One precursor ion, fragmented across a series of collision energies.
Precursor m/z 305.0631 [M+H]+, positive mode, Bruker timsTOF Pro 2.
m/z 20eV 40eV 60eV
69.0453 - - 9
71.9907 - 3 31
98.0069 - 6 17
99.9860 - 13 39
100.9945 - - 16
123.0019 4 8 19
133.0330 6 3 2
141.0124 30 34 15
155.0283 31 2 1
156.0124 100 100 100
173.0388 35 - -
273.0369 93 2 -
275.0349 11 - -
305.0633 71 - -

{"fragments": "273.0369 C10H13N2O3S2+, 173.0388 C6H9N2O2S+, 156.0124 C6H6NO2S+, 155.0283 C6H7N2OS+, 141.0124 C5H5N2OS+, 123.0019 C5H3N2S+, 100.9945 C3H3NOS+, 99.9860 C3H2NOS+", "formula": "C11H16N2O4S2", "name": "2-(methoxymethyl)-N-(3-methyl-1,1-dioxo-1lambda6-thiolan-3-yl)-1,3-thiazole-4-carboxamide", "smiles": "COCc1nc(C(=O)NC2(C)CCS(=O)(=O)C2)cs1"}
